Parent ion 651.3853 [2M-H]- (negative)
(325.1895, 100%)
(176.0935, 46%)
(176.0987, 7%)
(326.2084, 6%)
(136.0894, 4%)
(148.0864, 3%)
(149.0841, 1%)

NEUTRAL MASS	326.1967
FORMULA	C16H22N8
SMILES	Cc1nc(C2CCCN(c3cc(C(C)C)nc4ncnn34)C2)n[nH]1
NAME	3-(5-methyl-1H-1,2,4-triazol-3-yl)-1-[5-(propan-2-yl)-[1,2,4]triazolo[1,5-a]pyrimidin-7-yl]piperidine
INSTRUMENT	Bruker timsTOF Pro 2
COLLISION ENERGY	60 eV
CCS	256.4
